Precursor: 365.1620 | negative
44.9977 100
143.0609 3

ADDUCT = [M+HCOO]-
FORMULA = C19H20N4O
SMILES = CC(NC(=O)NCc1ccccc1-n1ccnc1)c1ccccc1
INSTRUMENT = Orbitrap ID-X
COLLISION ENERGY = NCE 60
